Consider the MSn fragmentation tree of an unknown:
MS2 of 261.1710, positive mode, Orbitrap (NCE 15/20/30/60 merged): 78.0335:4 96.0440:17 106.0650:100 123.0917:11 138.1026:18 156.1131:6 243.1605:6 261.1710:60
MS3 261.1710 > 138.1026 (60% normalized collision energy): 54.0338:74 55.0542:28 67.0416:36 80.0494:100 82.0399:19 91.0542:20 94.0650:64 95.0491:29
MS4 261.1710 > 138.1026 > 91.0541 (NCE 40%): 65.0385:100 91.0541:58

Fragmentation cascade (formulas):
C14H21N4O+ -(C7H9NO)-> C7H12N3+ -(H5N3)-> C7H7+
Q: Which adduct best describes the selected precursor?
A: [M+H]+
Q: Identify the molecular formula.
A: C14H20N4O
Q: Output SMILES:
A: CC(C)C(O)Cc1cn(C(C)c2ccccn2)nn1
